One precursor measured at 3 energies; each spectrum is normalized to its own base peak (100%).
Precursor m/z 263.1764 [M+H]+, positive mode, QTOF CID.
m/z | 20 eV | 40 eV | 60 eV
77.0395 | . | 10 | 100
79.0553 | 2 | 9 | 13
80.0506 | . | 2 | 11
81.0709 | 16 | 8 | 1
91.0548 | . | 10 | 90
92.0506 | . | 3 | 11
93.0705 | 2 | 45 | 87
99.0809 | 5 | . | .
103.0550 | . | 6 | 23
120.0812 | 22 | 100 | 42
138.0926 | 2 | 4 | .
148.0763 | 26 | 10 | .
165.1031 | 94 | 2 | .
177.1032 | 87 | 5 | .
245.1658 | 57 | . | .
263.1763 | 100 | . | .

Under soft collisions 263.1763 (C15H23N2O2+) leads; under hard collisions 77.0395 (C6H5+) leads.
Fragments	245.1658 C15H21N2O+; 177.1032 C10H13N2O+; 165.1031 C9H13N2O+; 148.0763 C9H10NO+; 120.0812 C8H10N+; 103.0550 C8H7+; 92.0506 C6H6N+; 91.0548 C7H7+
Formula	C15H22N2O2
Smiles	CC(C)c1cccc(C(=O)N2CCC(O)C2(C)C)n1
